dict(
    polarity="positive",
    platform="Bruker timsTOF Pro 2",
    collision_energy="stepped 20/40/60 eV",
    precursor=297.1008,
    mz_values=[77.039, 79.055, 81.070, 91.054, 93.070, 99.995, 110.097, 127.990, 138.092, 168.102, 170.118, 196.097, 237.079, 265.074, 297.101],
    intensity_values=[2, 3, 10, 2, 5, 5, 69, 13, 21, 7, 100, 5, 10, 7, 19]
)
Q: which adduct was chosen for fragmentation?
[M+H]+
Which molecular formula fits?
C14H17ClN2O3
Structure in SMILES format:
COC(=O)C12CCCC1CN(C(=O)c1cc(Cl)c[nH]1)C2
